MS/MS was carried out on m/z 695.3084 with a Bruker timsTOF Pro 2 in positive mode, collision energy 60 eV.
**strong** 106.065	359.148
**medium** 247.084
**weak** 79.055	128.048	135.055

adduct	[2M+Na]+
neutral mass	336.1586
formula	C19H20N4O2
rdbe	12
groups	urea; benzene ring
smiles	CCCc1nc(C(NC(=O)Nc2ccccc2)c2ccccc2)no1
name	3-phenyl-1-[phenyl(5-propyl-1,2,4-oxadiazol-3-yl)methyl]urea
